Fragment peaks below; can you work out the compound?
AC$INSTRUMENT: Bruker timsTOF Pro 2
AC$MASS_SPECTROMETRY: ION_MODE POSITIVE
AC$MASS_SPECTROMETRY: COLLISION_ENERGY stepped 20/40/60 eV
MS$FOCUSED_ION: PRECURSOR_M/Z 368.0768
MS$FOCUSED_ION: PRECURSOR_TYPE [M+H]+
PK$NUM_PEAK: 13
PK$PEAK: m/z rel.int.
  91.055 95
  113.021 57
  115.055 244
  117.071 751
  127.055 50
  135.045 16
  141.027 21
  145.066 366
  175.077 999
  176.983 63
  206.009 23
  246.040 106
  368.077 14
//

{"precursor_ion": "C17H16F2NO4S+", "formula": "C17H15F2NO4S", "smiles": "O=S(=O)(c1cccc(F)c1F)N1CCCC1c1ccc2c(c1)OCO2"}
